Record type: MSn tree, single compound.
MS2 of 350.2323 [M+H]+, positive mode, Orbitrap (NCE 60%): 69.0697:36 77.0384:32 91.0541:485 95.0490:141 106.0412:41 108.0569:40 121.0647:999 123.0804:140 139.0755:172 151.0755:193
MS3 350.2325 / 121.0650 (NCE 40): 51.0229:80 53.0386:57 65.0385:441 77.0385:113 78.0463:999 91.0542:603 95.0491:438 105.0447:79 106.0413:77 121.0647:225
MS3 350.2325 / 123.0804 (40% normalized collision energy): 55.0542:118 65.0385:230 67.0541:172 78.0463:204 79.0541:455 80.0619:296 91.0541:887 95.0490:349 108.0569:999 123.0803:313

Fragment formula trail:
C20H32NO4+, minus C12H23NO3 gives C8H9O+
C20H32NO4+, minus C12H21NO3 gives C8H11O+
- Formula: C20H31NO4
- SMILES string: COc1ccc(OC)cc1CN(CCO)C(=O)CC1CCCCCC1
